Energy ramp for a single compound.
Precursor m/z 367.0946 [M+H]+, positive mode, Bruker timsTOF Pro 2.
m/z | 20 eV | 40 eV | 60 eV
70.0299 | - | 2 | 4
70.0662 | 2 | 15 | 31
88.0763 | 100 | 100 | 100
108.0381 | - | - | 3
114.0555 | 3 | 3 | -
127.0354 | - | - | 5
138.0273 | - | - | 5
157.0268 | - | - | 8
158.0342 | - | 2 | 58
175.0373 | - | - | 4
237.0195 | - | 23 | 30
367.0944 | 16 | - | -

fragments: 237.0195 C9H8F3O2S+, 158.0342 C8H5F3+, 88.0763 C4H10NO+, 70.0662 C4H8N+
formula: C14H17F3N2O4S
smiles: FC(F)(F)c1cc(CNC(=O)N2CCOCC2)cc(S(C)(=O)=O)c1
